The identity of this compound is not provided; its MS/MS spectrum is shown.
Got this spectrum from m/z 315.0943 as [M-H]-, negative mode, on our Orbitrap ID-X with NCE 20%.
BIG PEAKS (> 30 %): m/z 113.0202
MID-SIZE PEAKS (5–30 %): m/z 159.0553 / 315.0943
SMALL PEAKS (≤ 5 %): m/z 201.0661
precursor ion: C17H13F2N2O2-
fragments: 201.0661 C11H9N2O2-; 159.0553 C9H7N2O-; 113.0202 C6H3F2-
formula: C17H14F2N2O2
rdbe: 11
groups: amide, benzene ring, aryl fluoride
smiles: CC(=O)N1CCc2ccc(NC(=O)c3c(F)cccc3F)cc21
